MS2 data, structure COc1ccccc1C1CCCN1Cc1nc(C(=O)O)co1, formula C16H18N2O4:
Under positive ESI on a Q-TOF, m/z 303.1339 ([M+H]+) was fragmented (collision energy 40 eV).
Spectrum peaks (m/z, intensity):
LARGE: m/z 121.0654 [C8H9O+] 161.0964 [C11H13O+] 91.0546 [C7H7+]
MEDIUM: m/z 190.1234 [C12H16NO+] 146.0729 [C10H10O+] 96.0084 [C4H2NO2+] 119.0496 [C8H7O+] 93.0702 [C7H9+] 107.0495 [C7H7O+] 105.0705 [C8H9+] 129.0704 [C10H9+]
SMALL: m/z 131.0857 [C10H11+]
